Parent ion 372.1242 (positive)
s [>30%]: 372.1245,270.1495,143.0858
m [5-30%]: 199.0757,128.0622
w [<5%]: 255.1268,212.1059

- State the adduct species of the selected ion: [M+Na]+
- Chemical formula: C18H23NO4S
- Which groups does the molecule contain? amide, sulfone, benzene ring, furan
- Assigned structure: CCc1ccc(-c2ccc(C(=O)N(C)C(C)CS(C)(=O)=O)o2)cc1
- Instrument: Bruker timsTOF Pro 2
- Collision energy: 20/40/60 eV combined
- Collision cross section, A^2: 195.8
